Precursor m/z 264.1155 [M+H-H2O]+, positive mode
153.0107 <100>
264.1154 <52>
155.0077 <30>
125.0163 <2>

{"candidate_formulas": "C15H20ClNO2 (+1.9 ppm), C9H15N9S (+6.0 ppm), C10H20FN3O3S (-7.7 ppm), C11H24NO3PS (-9.5 ppm); 23 CHNOPSFCl formulas within 10 ppm", "formula": "C15H20ClNO2", "diagnostic_ions": "125.0163 = chlorobenzyl", "groups": "amide; alcohol; benzene ring; pyrrolidine; aryl chloride", "smiles": "Cc1cc(Cl)cc(C(=O)N2CCCC2C(C)(C)O)c1", "instrument": "Bruker timsTOF Pro 2", "collision_energy": "20 eV", "ccs": "161.6"}
